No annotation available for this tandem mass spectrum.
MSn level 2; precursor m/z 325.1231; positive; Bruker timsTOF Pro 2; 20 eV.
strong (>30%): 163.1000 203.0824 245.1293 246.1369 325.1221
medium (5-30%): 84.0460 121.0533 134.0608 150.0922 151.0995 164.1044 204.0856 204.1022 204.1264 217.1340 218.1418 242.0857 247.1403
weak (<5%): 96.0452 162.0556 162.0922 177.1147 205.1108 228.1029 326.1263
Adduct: [M+H]+
Formula: C15H20N2O4S
Smiles: CCCOc1ccc(N(Cc2cc(C)no2)S(C)(=O)=O)cc1
